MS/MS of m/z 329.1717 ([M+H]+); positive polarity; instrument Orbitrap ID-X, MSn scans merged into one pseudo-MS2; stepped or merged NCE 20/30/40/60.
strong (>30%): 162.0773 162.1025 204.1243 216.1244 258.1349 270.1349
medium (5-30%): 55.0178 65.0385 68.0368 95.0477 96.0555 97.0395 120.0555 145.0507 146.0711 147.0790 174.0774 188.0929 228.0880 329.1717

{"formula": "C16H20N6O2", "smiles": "CC(=O)N1CC(C(=O)Nc2cc(C(C)C)nn2-c2ncccn2)C1"}
